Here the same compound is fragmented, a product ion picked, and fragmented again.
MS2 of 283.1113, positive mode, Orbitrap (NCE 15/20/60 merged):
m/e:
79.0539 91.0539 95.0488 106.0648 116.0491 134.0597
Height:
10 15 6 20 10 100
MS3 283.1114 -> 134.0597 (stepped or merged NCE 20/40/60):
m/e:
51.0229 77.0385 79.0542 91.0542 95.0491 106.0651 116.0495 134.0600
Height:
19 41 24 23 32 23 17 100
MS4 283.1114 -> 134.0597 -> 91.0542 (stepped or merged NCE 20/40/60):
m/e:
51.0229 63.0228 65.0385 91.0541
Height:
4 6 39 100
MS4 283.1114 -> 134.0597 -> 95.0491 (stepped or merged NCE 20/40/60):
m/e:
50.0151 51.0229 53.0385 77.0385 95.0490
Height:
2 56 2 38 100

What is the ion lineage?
C13H19N2O3S+ -(C5H11NO2S)-> C8H8NO+ -(CHNO)-> C7H7+
C13H19N2O3S+ -(C5H11NO2S)-> C8H8NO+ -(C2HN)-> C6H7O+
What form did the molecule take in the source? [M+H]+
Proposed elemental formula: C13H18N2O3S
Structure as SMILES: CNc1ccccc1C(=O)N(C)C1CCS(=O)(=O)C1
